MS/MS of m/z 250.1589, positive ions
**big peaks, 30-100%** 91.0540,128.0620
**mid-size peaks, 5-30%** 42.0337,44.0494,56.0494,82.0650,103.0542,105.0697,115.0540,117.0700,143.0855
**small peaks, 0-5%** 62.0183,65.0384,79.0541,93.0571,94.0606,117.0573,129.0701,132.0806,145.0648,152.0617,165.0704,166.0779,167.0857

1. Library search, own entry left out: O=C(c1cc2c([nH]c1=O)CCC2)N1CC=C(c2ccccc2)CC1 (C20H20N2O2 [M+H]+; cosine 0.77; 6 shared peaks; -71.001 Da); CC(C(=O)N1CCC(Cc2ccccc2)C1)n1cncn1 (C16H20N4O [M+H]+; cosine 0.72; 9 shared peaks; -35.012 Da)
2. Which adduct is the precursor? [M+H-H2O]+
3. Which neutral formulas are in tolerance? C18H21NO (-0.5 ppm), C10H23ClFN5 (-1.5 ppm), C10H25N3O3S (+2.0 ppm); 6 CHNOPSFCl formulas within 5 ppm
4. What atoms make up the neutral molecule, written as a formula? C18H21NO
5. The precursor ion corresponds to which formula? C18H20N+
6. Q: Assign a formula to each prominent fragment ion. 143.0855 C11H11+; 128.0620 C10H8+; 91.0540 C7H7+
7. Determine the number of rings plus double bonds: 9
8. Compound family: Benzene and substituted derivatives / Diphenylmethanes
9. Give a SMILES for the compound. OC(c1ccccc1)(c1ccccc1)C1CCNCC1
10. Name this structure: Azacyclonol
11. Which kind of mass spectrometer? Orbitrap ID-X
12. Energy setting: NCE 60%
